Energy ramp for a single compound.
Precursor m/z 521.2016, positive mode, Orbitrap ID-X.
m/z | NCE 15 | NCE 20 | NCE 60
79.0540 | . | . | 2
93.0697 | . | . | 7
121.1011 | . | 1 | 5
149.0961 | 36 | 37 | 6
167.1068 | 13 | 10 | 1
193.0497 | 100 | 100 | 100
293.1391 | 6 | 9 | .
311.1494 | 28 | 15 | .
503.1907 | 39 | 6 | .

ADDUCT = [M+H]+
FORMULA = C26H32O11
CLASS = Saccharolipids
NP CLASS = Polyketides / Chromanes
SMILES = Cc1cc(=O)c2c(O)cc(OC3OC(COC(=O)C4=CCC(C(C)(C)O)CC4)C(O)C(O)C3O)cc2o1
NAME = cypellocarpin C
REPORTED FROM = Eucalyptus cypellocarpa, Eucalyptus camaldulensis, Eucalyptus globulus
